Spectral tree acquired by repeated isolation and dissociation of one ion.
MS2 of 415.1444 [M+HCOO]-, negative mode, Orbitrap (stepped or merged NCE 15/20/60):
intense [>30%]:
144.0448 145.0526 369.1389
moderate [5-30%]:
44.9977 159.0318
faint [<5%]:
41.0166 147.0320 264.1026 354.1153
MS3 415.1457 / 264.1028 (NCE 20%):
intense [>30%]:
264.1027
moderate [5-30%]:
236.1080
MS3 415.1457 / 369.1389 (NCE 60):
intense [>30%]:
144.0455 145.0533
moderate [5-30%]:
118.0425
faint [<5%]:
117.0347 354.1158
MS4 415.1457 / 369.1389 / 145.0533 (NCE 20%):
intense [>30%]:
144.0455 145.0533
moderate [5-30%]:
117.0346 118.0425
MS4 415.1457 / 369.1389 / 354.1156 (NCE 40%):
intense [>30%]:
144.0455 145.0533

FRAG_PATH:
C20H23N4O4S-, minus CH2O2 gives C19H21N4O2S-, minus C10H14N3OS gives C9H7NO-
C20H23N4O4S-, minus CH2O2 gives C19H21N4O2S-, minus CH3 gives C18H18N4O2S-
{"formula": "C19H22N4O2S", "smiles": "COc1ccc2[nH]cc(CC(=O)NC3CCN(c4nccs4)CC3)c2c1", "name": "2-(5-methoxy-1H-indol-3-yl)-N-[1-(1,3-thiazol-2-yl)piperidin-4-yl]acetamide"}
